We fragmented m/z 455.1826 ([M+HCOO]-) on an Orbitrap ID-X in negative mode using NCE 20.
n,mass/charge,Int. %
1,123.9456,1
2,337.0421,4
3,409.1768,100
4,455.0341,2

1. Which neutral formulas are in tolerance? C23H26N2O5 (+0.5 ppm), C20H30ClF3O3 (+2.0 ppm), C11H26F4N8O2S (+2.1 ppm); 60 CHNOPSFCl formulas within 5 ppm
2. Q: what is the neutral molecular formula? C23H26N2O5
3. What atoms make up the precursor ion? C24H27N2O7-
4. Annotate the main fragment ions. 409.1768 C23H25N2O5-
